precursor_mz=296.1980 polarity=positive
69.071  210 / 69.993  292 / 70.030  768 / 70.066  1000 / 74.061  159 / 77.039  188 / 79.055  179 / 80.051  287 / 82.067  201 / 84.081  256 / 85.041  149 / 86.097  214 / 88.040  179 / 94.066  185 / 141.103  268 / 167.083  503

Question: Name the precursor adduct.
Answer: [M+H]+
Question: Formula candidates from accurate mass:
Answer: C8H25N9OS (+1.5 ppm), C15H25N3O3 (+3.8 ppm), C9H26N7O2P (+7.3 ppm); 15 CHNOPSFCl formulas within 10 ppm
Question: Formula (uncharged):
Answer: C15H25N3O3
Question: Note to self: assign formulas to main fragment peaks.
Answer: 167.083 C8H11N2O2+, 141.103 C7H13N2O+, 80.051 C5H6N+, 70.066 C4H8N+, 70.030 C3H4NO+
Question: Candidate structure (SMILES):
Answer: o1nc(NC(=O)N2CCOC(C)(CC)C2)cc1C(C)(C)C
Question: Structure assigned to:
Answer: N-(5-tert-butyl-1,2-oxazol-3-yl)-2-ethyl-2-methylmorpholine-4-carboxamide
Question: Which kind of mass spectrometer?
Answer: Bruker timsTOF Pro 2
Question: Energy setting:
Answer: 60 eV
